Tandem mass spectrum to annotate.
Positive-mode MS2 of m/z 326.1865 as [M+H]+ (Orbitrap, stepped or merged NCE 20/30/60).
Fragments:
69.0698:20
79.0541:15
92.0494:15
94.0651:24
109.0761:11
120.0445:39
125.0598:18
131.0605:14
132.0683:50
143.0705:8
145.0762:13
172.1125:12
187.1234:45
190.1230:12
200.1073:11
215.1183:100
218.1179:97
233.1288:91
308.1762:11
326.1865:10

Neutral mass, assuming [M+H]+: 326.1865 - 1.0073 = 325.1792 Da.
5 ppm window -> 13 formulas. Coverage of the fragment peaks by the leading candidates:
C10H25FN7O2P +0.3 ppm, 85%
C19H23N3O2 +0.6 ppm, 99%
C9H21F2N9O2 +1.8 ppm, 85%
Formula C19H23N3O2 matches the most product ion signal (+0.6 ppm, 10 rings plus double bonds).
Interpretation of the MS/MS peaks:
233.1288 C13H17N2O2+, loss of C6H7N
218.1179 C13H16NO2+, loss of C6H8N2
215.1183 C13H15N2O+, loss of C6H9NO
187.1234 C12H15N2+, loss of C7H9NO2
132.0683 C8H8N2+, loss of C11H16NO2
120.0445 C7H6NO+, loss of C12H18N2O
94.0651 C6H8N+, loss of C13H16N2O2
Substructures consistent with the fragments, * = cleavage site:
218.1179 *C(=O)CCCCCC(=O)Nc1ccccc1
120.0445 *C(=O)Nc1ccccc1
The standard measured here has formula C19H23N3O2 and structure Nc1ccccc1NC(=O)CCCCCC(=O)Nc1ccccc1.
What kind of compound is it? Anilides
